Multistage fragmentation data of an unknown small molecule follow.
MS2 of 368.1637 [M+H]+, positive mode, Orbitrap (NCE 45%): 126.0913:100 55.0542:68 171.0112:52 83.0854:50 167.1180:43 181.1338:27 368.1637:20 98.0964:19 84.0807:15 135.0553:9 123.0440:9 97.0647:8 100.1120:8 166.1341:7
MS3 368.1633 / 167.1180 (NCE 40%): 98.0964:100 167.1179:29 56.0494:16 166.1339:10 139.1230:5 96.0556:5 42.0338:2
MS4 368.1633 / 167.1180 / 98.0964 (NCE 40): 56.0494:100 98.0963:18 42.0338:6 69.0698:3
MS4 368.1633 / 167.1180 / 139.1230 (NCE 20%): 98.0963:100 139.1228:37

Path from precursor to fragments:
C17H26N3O4S+, minus C8H11NO3S gives C9H15N2O+, minus C3H3NO gives C6H12N+
C17H26N3O4S+, minus C8H11NO3S gives C9H15N2O+, minus CO gives C8H15N2+
- what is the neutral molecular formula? C17H25N3O4S
- Structural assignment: N1(S(=O)(=O)c2ccc(OC)cc2)CC(NC(=O)N2CCC(C)CC2)C1
